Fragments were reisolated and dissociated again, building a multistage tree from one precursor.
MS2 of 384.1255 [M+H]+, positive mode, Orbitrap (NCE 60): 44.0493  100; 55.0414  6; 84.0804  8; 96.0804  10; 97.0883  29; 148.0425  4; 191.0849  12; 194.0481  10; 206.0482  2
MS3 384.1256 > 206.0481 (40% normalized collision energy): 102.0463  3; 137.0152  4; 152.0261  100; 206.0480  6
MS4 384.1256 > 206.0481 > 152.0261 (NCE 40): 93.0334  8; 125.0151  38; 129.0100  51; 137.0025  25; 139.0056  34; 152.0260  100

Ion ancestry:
C16H23ClN5O2S+ -(C6H14N2O2S)-> C10H9ClN3+ -(C2H2N2)-> C8H7ClN+
Q: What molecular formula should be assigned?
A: C16H22ClN5O2S
Q: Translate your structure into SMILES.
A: CNS(=O)(=O)C1CCN(Cc2nnc(-c3ccc(Cl)cc3)n2C)CC1
